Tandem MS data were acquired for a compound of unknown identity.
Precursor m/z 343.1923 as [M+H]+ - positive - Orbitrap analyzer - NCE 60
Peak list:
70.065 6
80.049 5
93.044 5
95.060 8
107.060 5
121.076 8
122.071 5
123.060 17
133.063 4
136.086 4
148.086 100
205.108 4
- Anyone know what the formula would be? C19H23FN4O
- Structural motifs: amide; benzene ring; aryl fluoride
- Top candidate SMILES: Cc1ccc(N2CC(N(C)C(=O)CCc3ccc(F)c(C)c3)C2)nn1
